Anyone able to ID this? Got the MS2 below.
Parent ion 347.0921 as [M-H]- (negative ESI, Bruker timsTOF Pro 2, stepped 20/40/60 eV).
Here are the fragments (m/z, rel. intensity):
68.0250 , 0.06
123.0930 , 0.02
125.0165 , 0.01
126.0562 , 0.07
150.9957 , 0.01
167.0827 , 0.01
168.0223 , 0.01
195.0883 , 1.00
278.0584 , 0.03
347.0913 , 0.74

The [M-H]- assignment implies a neutral mass of 347.0921 + 1.0073 = 348.0994 Da.
Of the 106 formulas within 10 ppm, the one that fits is C16H17ClN4O3 (+1.3 ppm, RDBE 10).
Product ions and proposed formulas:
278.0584 C14H13ClNO3-, loss of C2H3N3
195.0883 C8H11N4O2-, loss of C8H5ClO
126.0562 C6H8NO2-, loss of C10H8ClN3O
68.0250 C2H2N3-, loss of C14H14ClNO3
Substructures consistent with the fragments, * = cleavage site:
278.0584 *C1CC(C(=O)O)CC1NC(=O)Cc1ccc(Cl)cc1
195.0883 *NC1CC(C(=O)O)CC1n1ccnn1
126.0562 *NC1CC(C(=O)O)CC1*
68.0250 *n1ccnn1
Everything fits (3R,4S)-3-[2-(4-chlorophenyl)acetamido]-4-(1H-1,2,3-triazol-1-yl)cyclopentane-1-carboxylic acid, C16H17ClN4O3, SMILES O=C(Cc1ccc(Cl)cc1)NC1CC(C(=O)O)CC1n1ccnn1.
Other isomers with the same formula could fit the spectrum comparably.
